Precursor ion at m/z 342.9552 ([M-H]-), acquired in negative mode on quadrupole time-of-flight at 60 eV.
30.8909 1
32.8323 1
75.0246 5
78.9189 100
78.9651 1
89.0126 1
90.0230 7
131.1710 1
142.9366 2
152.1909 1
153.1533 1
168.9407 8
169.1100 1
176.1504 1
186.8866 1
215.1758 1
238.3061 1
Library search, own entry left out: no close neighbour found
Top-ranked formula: C12H10BrFN2O2S
What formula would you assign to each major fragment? 168.9407 C5H2BrN2-, 78.9189 Br-, 75.0246 C6H3-
Neutral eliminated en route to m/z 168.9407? C7H7FO2S
Identify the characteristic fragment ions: 78.9189 = bromide
Can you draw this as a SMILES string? O=S(=O)(Cc1cccc(F)c1)Nc1ccc(Br)cn1
